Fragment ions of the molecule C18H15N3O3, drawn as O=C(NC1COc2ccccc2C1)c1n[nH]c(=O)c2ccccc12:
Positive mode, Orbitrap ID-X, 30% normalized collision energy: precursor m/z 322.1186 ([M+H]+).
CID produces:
133.0646 ... 100 [C9H9O+]
191.0451 ... 61
107.0488 ... 36 [C7H7O+]
105.0696 ... 33 [C8H9+]
322.1196 ... 11 [C18H16N3O3+]
142.0860 ... 9
145.0397 ... 8 [C8H5N2O+]
163.0502 ... 7
